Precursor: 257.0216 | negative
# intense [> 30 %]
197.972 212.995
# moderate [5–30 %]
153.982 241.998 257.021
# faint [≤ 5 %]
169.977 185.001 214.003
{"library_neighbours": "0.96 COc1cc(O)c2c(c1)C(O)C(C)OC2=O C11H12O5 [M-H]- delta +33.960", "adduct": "[M-H]-", "candidate_formulas": "C11H11ClO5 (-2.4 ppm), C18H4F2 (+3.0 ppm), C8H2F4N6 (+4.5 ppm); 18 CHNOPSFCl formulas within 5 ppm", "formula": "C11H11ClO5", "name": "4-hydroxy-6-methoxy-7-chloromellein", "smiles": "COc1cc2c(c(O)c1Cl)C(=O)OC(C)C2O", "instrument": "Orbitrap ID-X", "collision_energy": "30% (normalized)"}
